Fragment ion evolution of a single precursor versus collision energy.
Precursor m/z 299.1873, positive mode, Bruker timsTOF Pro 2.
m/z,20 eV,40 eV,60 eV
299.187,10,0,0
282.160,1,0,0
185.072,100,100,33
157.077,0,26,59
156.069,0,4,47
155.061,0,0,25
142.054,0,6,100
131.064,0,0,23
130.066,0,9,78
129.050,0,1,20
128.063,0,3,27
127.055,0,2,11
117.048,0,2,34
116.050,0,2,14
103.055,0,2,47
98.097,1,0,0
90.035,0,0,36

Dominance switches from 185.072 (C11H9N2O+) to 142.054 (C9H6N2+) across the collision energy range.
{"adduct": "[M+H]+", "fragments": "185.072 C11H9N2O+, 157.077 C10H9N2+, 156.069 C10H8N2+, 155.061 C10H7N2+, 142.054 C9H6N2+, 130.066 C9H8N+, 116.050 C8H6N+, 90.035 C6H4N+", "formula": "C17H22N4O", "smiles": "Cc1cnn(-c2ccc(C(=O)N3CCC(N)CC3C)cc2)c1"}
